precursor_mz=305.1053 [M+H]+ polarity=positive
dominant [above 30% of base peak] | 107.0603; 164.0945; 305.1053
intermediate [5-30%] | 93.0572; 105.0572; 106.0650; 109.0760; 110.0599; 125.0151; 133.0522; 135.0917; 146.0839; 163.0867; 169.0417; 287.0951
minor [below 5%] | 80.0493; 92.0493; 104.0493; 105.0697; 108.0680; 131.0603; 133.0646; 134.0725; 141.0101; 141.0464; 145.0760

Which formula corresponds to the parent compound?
C16H17ClN2O2
Best-matching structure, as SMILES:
Cc1cc(Cl)ccc1OC(C)C(=O)NCc1ccccn1
MS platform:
Orbitrap ID-X
Energy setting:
NCE 20/30/60 merged
